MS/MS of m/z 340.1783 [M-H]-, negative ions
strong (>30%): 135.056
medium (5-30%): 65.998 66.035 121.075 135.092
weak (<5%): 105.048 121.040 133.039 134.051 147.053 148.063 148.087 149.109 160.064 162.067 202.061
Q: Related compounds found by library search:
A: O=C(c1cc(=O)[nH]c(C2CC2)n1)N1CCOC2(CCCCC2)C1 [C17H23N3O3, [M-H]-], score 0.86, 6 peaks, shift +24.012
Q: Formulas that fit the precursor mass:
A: C18H23N5O2 (+1.2 ppm), C13H26F3N5S (-1.5 ppm), C14H28FNO7 (+1.7 ppm), C14H31NO6S (-4.8 ppm); 32 CHNOPSFCl formulas within 10 ppm
Q: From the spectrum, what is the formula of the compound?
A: C18H23N5O2
Q: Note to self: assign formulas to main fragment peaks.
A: 135.056 C7H7N2O-; 121.075 C7H9N2-; 66.035 C4H4N-
Q: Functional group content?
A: amide, piperidine, imidazole, pyrimidine
Q: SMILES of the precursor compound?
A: Cc1nc(C2CCCN(C(=O)c3cc(=O)[nH]c(C4CC4)n3)C2)[nH]c1C
Q: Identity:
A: 2-cyclopropyl-6-[3-(4,5-dimethyl-1H-imidazol-2-yl)piperidine-1-carbonyl]-3,4-dihydropyrimidin-4-one
Q: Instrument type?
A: Bruker timsTOF Pro 2
Q: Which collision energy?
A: 60 eV
Q: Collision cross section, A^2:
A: 187.7
